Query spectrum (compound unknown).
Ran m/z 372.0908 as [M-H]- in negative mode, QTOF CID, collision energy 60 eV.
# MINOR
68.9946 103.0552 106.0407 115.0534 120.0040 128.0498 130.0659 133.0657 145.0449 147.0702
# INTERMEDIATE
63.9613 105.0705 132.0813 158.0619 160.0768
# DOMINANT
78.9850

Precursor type [M-H]-; M(neutral) = 372.0908 + 1.0073 = 373.0981 Da.
120 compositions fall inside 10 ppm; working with C19H19NO5S (-0.9 ppm; RDBE 11).
Product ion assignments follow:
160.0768 C10H10NO-, loss of C9H8O4S
132.0813 C9H10N-, loss of C10H8O5S
105.0705 C8H9-, loss of C11H9NO5S
78.9850 CH3O2S-, loss of C18H15NO3
63.9613 O2S-, loss of C19H18NO3
Substructure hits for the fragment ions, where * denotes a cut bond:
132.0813 *C1Cc2ccccc2CN1*
105.0705 *Cc1ccccc1C*
78.9850 *S(C)(=O)=O
This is 2-[3-(methanesulfonylmethyl)benzoyl]-1,2,3,4-tetrahydroisoquinoline-3-carboxylic acid (C19H19NO5S): O=C(O)C1Cc2ccccc2CN1C(=O)c1cccc(CS(C)(=O)=O)c1
